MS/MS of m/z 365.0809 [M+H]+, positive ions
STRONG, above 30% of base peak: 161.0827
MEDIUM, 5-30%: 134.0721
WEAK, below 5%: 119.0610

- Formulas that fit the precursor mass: C19H13ClN4O2 (+2.5 ppm), C9H19ClFN4O6P (+5.9 ppm), C8H19Cl2FN8OS (-7.5 ppm), C16H13FN2O7 (+8.1 ppm), C13H18ClFN4O3S (-9.9 ppm); 149 CHNOPSFCl formulas within 10 ppm
- Predicted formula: C19H13ClN4O2
- Which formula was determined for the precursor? C19H14ClN4O2+
- Compound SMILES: O=C(Nc1cccc(-c2nnc[nH]2)c1)c1cc(Cl)c2ccccc2c1O
- Which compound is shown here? 4-chloro-1-hydroxy-N-[3-(4H-1,2,4-triazol-3-yl)phenyl]naphthalene-2-carboxamide
- Instrument: Bruker timsTOF Pro 2
- Collision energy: 40 eV
- Collision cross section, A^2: 196.9
